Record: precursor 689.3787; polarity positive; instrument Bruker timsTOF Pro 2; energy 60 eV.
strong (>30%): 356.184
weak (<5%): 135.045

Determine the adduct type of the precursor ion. [2M+Na]+. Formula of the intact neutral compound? C19H27NO4. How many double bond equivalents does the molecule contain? 7. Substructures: amide, benzene ring, morpholine. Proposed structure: Cc1ccc(C)c(C2CN(C(=O)CC3OCCCO3)C(C)CO2)c1.
